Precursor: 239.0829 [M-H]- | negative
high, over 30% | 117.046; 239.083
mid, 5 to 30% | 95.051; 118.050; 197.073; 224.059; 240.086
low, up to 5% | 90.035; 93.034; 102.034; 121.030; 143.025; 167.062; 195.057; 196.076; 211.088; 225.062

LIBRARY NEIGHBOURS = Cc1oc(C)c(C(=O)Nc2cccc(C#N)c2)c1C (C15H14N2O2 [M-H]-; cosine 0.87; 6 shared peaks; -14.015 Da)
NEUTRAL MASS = 240.0899
CANDIDATE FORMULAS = C14H12N2O2 (+1.2 ppm), C7H12N8S (-1.6 ppm), C9H13ClN6 (+4.8 ppm), C12H17O3P (-5.6 ppm), C6H17ClN6S (-9.2 ppm); 16 CHNOPSFCl formulas within 10 ppm
FORMULA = C14H12N2O2
FRAGMENTS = 224.059 C13H8N2O2-; 197.073 C12H9N2O-; 143.025 C8H3N2O-; 117.046 C7H5N2-; 95.051 C6H7O-
SMILES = c1(C)oc(C)cc1C(=O)Nc1cccc(C#N)c1
INSTRUMENT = Bruker timsTOF Pro 2
COLLISION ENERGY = stepped 20/40/60 eV
CCS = 157.8
